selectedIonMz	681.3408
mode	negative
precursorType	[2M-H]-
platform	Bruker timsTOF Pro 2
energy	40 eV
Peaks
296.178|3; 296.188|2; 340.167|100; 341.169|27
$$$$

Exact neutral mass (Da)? 341.1739. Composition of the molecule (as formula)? C19H23N3O3. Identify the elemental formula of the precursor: C38H45N6O6-. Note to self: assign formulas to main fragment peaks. 340.167 C19H22N3O3-, 296.178 C18H22N3O-. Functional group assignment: carboxylic acid, amide, benzene ring, piperidine, pyrazole. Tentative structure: Cc1ccc(-c2cc(C(=O)N3CCC(C)(C(=O)O)CC3)n[nH]2)c(C)c1.
